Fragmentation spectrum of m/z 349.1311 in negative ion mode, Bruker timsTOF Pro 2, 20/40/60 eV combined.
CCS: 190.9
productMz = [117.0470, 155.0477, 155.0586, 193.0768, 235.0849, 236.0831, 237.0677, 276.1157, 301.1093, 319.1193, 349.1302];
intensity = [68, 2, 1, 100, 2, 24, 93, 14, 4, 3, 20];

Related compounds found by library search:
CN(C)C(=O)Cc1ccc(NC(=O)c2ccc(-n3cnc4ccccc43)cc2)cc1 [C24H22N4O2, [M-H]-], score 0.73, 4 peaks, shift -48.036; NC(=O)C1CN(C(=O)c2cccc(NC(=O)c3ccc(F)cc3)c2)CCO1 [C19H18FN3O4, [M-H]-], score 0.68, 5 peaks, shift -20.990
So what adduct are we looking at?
[M-H]-
Mass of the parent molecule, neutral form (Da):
350.1379
Which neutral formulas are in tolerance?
C13H23ClF4N2O2 (-0.1 ppm), C19H18N4O3 (+1.4 ppm), C14H18F4N4O2 (+5.1 ppm), C9H16F6N8 (-5.2 ppm), C11H25F2N2O6P (-9.9 ppm); 75 CHNOPSFCl formulas within 10 ppm
Elemental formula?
C19H18N4O3
Candidate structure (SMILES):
NC(=O)C1COCCN1C(=O)c1ccc(-n2cnc3ccccc32)cc1
